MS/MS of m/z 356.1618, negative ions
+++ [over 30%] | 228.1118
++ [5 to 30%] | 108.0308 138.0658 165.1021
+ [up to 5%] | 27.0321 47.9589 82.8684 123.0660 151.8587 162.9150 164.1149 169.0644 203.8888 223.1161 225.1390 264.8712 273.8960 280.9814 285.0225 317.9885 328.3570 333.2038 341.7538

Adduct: [M-H]-
What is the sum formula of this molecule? C19H23N3O4
2D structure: Cc1c(C(=O)N(C)Cc2ccc(C(=O)O)cc2)cnn1C1CCOCC1
MS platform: Bruker timsTOF Pro 2
Energy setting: 60 eV
Collision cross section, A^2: 191.4
